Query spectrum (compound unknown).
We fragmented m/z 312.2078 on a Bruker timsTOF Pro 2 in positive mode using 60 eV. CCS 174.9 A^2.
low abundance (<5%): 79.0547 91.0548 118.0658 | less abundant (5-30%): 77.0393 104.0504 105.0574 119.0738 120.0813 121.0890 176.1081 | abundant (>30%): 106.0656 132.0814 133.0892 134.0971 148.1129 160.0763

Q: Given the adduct [M+H]+, what is the neutral mass? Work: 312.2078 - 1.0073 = 311.2005 Da.
Formula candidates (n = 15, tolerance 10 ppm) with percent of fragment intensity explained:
C16H26FN3O2 -1.2 ppm, 86%
C19H25N3O +2.4 ppm, 100%
C17H30NO2P -2.9 ppm, 86%
Note: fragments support C19H25N3O best. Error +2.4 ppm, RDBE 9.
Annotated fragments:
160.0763 C10H10NO+, loss of C9H16N2
148.1129 C10H14N+, loss of C9H12N2O
134.0971 C9H12N+, loss of C10H14N2O
133.0892 C9H11N+, loss of C10H15N2O
132.0814 C9H10N+, loss of C10H16N2O
Rough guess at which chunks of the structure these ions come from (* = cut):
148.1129 *c1ccc(C(C)C)nc1CC
Answer: C19H25N3O, CCc1nc(C(C)C)ccc1C(=O)N(C)CCc1ccncc1
